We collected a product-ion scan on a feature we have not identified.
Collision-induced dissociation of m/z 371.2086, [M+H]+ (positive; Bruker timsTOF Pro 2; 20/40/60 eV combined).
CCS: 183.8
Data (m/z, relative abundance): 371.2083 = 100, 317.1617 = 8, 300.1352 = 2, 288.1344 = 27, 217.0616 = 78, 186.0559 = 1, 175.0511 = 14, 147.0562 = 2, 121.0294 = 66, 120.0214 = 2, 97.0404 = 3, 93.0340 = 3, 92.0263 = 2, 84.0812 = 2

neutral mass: 370.2005
precursor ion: C20H27N4O3+
fragments: 288.1344 C15H18N3O3+, 217.0616 C11H9N2O3+, 121.0294 C7H5O2+
formula: C20H26N4O3
rdbe: 10
groups: amide; secondary amine; benzene ring; piperidine
smiles: Cc1nc(COc2ccccc2C(=O)N2CCC(NCC3CC3)CC2)no1
name: N-(cyclopropylmethyl)-1-{2-[(5-methyl-1,2,4-oxadiazol-3-yl)methoxy]benzoyl}piperidin-4-amine
